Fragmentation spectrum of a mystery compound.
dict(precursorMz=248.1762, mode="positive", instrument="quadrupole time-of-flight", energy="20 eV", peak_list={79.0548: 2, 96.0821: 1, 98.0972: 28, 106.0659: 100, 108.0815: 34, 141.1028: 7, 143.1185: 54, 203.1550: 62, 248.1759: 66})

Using [M+H]+, the arithmetic 248.1762 - 1.0073 gives 247.1689 Da for M.
A 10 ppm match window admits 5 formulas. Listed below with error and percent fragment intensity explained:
C14H21N3O +1.9 ppm, 100%
C11H22FN3O2 -2.8 ppm, 53%
C7H18FN9 +8.1 ppm, 44%
Fragment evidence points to C14H21N3O; deviation +1.9 ppm, 6 rings plus double bonds.
Top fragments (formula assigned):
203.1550 C13H19N2+, loss of formamide (or NH3 + CO) (CH3NO)
143.1185 C7H15N2O+, loss of C7H7N
141.1028 C7H13N2O+, loss of C7H9N
108.0815 C7H10N+, loss of C7H12N2O
106.0659 C7H8N+, loss of C7H14N2O
98.0972 C6H12N+, loss of C8H10N2O
Portions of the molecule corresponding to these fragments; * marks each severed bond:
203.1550 *C1(C)CCCCN1Cc1cccnc1C
143.1185 *N1CCCCC1(C)C(N)=O
141.1028 *N1CCCCC1(C)C(N)=O
108.0815 *Cc1cccnc1C
Thus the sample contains 2-methyl-1-[(2-methylpyridin-3-yl)methyl]piperidine-2-carboxamide (C14H21N3O), drawn as Cc1ncccc1CN1CCCCC1(C)C(N)=O.
